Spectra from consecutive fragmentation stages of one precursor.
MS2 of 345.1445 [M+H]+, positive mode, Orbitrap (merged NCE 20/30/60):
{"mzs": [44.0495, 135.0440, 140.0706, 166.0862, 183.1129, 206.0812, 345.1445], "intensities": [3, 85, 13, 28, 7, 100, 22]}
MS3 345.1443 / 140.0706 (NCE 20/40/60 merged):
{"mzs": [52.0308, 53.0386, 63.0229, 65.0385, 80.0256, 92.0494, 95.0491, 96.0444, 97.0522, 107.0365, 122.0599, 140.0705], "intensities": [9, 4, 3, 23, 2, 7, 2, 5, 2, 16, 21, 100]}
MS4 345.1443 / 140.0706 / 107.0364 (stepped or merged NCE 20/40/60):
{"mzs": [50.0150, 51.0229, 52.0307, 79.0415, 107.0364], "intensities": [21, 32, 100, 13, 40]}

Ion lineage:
C18H21N2O5+, minus C11H11NO3 gives C7H10NO2+, minus CH5O gives C6H5NO+
1. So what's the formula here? C18H20N2O5
2. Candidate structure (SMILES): COc1cc(C)n(CCNC(=O)Cc2ccc3c(c2)OCO3)c(=O)c1
